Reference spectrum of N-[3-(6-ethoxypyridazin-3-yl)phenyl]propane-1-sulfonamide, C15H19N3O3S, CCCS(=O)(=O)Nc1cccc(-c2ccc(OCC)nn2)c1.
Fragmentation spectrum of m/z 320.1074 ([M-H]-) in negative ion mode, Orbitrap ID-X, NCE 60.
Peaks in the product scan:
- x 63.9617 rel 11
- x 156.0445 rel 10
- x 158.0477 rel 10
- x 183.0423 rel 9
- x 184.0502 rel 38
- x 185.0579 rel 100
- x 186.0658 rel 54
- x 212.0815 rel 15
- x 213.0891 rel 25
- x 214.0970 rel 16
- x 222.0576 rel 16
